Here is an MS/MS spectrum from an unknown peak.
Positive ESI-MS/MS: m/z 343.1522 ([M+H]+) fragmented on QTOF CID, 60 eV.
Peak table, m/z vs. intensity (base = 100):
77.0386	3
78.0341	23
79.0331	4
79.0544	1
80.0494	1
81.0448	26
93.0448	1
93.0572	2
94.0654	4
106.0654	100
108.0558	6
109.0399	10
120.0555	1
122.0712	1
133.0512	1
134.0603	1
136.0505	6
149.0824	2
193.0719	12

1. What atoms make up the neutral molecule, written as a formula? C16H18N6O3
2. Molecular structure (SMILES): Cn1c(=O)c2c(ncn2CC(=O)NCCc2ccccn2)n(C)c1=O
3. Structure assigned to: 2-(1,3-dimethyl-2,6-dioxo-2,3,6,7-tetrahydro-1H-purin-7-yl)-N-[2-(pyridin-2-yl)ethyl]acetamide
